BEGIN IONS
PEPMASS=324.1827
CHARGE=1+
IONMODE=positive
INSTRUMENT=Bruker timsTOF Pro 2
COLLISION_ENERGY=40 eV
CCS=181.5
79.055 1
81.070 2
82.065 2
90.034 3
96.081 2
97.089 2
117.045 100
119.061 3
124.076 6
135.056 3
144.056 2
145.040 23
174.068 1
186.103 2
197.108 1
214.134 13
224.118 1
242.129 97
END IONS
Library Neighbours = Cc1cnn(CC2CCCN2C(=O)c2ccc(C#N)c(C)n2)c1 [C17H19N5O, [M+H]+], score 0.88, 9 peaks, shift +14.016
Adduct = [M+H]+
Candidate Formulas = C15H22FN5O2 (-1.0 ppm), C18H21N5O (+2.5 ppm), C14H29NO5S (-3.8 ppm), C14H27ClFN3O2 (-6.7 ppm); 22 CHNOPSFCl formulas within 10 ppm
Formula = C18H21N5O
Precursor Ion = C18H22N5O+
Smiles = c1cc(C#N)c(C)nc1C(=O)N1CCCCC1Cn1cc(C)cn1
